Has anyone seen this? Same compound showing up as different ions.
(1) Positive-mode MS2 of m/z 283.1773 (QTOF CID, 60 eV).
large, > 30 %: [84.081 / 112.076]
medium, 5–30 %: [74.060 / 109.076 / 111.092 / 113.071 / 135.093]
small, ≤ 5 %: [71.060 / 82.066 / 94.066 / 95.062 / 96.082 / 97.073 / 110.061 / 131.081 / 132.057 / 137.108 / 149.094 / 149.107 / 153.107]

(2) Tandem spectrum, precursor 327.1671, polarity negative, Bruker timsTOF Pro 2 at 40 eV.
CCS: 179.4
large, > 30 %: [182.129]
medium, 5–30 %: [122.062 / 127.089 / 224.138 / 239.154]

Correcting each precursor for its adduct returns 282.1700 from 283.1773 as [M+H]+; 282.1689 from 327.1671 as [M+HCOO]-.
Provide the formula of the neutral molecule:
C13H22N4O3
Write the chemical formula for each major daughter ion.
from the [M+H]+ precursor, 113.071 C5H9N2O+, 112.076 C6H10NO+, 111.092 C6H11N2+, 84.081 C5H10N+, 74.060 C3H8NO+
Molecular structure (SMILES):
O=C(C)N1CCCC(C(=O)N2CC(NC(=O)NC)C2)C1
